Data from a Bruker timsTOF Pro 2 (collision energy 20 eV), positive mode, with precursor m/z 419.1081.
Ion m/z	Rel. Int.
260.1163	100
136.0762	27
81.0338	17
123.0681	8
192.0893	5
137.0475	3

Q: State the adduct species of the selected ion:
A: [M+H]+
Q: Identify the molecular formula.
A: C20H19FN2O5S
Q: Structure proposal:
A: COc1ccccc1N(CC(=O)NCc1ccco1)S(=O)(=O)c1ccc(F)cc1
Q: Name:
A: N-[(furan-2-yl)methyl]-2-[N-(2-methoxyphenyl)-4-fluorobenzenesulfonamido]acetamide
